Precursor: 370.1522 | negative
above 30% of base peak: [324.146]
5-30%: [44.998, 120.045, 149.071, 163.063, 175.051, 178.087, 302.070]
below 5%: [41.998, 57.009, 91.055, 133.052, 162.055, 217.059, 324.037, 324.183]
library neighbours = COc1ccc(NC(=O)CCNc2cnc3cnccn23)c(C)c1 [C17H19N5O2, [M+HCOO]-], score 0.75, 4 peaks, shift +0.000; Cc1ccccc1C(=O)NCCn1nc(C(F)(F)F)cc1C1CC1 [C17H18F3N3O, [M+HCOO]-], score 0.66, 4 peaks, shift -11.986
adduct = [M+HCOO]-
neutral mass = 325.1539
formula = C17H19N5O2
fragments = 324.146 C17H18N5O2-; 178.087 C10H12NO2-; 41.998 CNO-
groups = amide; methoxy; benzene ring; imidazole
name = 3-({IMIDAZO[1,2-A]PYRAZIN-3-YL}AMINO)-N-[(3-METHOXYPHENYL)METHYL]PROPANAMIDE
smiles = COc1cccc(CNC(=O)CCNc2cnc3cnccn23)c1
instrument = Orbitrap ID-X
collision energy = merged NCE 15/20/60
